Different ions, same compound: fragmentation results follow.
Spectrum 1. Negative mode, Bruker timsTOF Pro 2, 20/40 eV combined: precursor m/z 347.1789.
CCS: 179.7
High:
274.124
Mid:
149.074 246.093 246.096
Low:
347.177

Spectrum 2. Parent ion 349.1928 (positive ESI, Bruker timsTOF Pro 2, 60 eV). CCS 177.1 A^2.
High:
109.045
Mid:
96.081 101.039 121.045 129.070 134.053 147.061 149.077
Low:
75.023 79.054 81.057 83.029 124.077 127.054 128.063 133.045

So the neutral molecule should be 348.1862 from 347.1789 as [M-H]-; 348.1855 from 349.1928 as [M+H]+.
{"formula": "C19H25FN2O3", "fragments": "from the [M-H]- precursor, 246.096 C14H13FNO2-", "smiles": "CNC(=O)CC1(O)CCCN(C(=O)C2(c3cccc(F)c3)CCC2)C1"}
